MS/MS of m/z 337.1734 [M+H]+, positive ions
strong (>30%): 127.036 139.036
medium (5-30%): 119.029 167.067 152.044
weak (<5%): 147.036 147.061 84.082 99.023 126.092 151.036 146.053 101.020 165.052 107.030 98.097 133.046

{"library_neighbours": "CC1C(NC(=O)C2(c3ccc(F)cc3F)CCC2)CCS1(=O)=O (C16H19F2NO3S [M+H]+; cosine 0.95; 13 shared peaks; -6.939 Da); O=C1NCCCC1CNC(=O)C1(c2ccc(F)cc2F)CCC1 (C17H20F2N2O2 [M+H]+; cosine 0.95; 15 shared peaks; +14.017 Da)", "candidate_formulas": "C19H26FO2P (+2.0 ppm), C18H22F2N2O2 (+3.5 ppm), C8H20F4N8O2 (+4.7 ppm); 39 CHNOPSFCl formulas within 10 ppm", "formula": "C18H22F2N2O2", "smiles": "CC1(C)NC(=O)CCC1NC(=O)C1(c2ccc(F)cc2F)CCC1", "instrument": "Bruker timsTOF Pro 2", "collision_energy": "60 eV"}
